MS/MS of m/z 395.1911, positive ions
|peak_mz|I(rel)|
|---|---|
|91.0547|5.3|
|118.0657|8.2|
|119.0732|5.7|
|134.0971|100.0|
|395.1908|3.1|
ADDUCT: [M+H]+
CANDIDATE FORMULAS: C12H27FN10S2 (-1.9 ppm), C22H26N4OS (+2.8 ppm), C13H29F3N4O4S (-5.9 ppm), C18H28F2O7 (+8.9 ppm); 96 CHNOPSFCl formulas within 10 ppm
FORMULA: C22H26N4OS
FRAGMENTS: 134.0971 C9H12N+, 119.0732 C8H9N+, 118.0657 C8H8N+
NAME: N-({4-[({[2-(dimethylamino)phenyl]methyl}(methyl)amino)methyl]-1,3-thiazol-2-yl}methyl)benzamide
SMILES: N(C)(Cc1csc(CNC(=O)c2ccccc2)n1)Cc1ccccc1N(C)C
INSTRUMENT: Bruker timsTOF Pro 2
COLLISION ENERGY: 20/40/60 eV combined
CCS: 194.0
